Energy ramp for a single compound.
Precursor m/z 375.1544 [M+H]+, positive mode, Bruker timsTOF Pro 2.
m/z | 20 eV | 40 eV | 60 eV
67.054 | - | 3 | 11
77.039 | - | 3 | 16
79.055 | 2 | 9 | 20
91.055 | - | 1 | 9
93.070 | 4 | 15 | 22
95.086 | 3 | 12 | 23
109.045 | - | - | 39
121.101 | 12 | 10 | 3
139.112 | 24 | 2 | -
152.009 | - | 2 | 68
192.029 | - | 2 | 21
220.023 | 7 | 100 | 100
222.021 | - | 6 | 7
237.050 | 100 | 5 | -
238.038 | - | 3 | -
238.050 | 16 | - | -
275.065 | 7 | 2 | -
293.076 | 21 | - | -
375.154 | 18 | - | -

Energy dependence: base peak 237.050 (C11H10FN2OS+) at low CE -> 220.023 (C11H7FNOS+) at high CE.
fragments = 293.076 C14H14FN2O2S+; 237.050 C11H10FN2OS+; 220.023 C11H7FNOS+; 192.029 C10H7FNS+; 139.112 C9H15O+; 121.101 C9H13+; 109.045 C7H6F+; 95.086 C7H11+
formula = C20H23FN2O2S
smiles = O=C(NC1CCOC2(CCCC2)C1)c1csc(Cc2ccccc2F)n1
